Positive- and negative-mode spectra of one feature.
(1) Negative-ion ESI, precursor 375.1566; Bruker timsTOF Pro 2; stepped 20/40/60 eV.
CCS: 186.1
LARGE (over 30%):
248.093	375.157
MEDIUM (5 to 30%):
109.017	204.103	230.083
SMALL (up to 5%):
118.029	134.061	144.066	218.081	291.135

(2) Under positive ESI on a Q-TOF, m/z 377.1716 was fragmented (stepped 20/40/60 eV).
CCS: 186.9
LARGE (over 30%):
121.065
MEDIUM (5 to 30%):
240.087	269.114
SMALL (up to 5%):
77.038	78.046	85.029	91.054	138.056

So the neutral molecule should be 376.1639 from 375.1566 as [M-H]-; 376.1643 from 377.1716 as [M+H]+.
Formula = C19H24N2O6
Fragments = from the [M-H]- precursor, 291.135 C15H19N2O4-, 230.083 C13H12NO3-, 204.103 C12H14NO2-, 144.066 C6H10NO3-, 109.017 C5H3NO2-
Smiles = COc1ccc(CN2CC(C(=O)N3CCOC(CC(=O)O)C3)CC2=O)cc1
